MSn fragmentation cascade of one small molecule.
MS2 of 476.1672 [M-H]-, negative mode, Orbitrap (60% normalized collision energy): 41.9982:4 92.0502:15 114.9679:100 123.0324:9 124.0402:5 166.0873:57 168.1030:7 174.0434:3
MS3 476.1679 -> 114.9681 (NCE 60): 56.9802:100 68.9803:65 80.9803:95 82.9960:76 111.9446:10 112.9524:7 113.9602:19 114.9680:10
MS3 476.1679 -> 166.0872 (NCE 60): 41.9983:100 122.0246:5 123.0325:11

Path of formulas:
C23H30N3O4S2- -(C19H27N3O4)-> C4H3S2-
C23H30N3O4S2- -(C14H18N2O2S2)-> C9H12NO2-
Which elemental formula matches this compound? C23H31N3O4S2
Structural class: Carboxylic acids and derivatives / Amino acids, peptides, and analogues
Annotated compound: batimastat
Connectivity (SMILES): CNC(=O)C(Cc1ccccc1)NC(=O)C(CC(C)C)C(CSc1cccs1)C(=O)NO
